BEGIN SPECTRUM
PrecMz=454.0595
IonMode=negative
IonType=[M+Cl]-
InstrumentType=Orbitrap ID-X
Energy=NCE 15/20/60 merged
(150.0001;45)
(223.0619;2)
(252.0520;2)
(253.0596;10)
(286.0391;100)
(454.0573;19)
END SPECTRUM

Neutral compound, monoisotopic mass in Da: 419.0900. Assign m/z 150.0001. C5H2N4S-. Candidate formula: C17H17N5O6S. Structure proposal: OC1C(O)C(CO)OC1n1cnc2c(SCc3ccc([N+](=O)[O-])cc3)ncnc21.
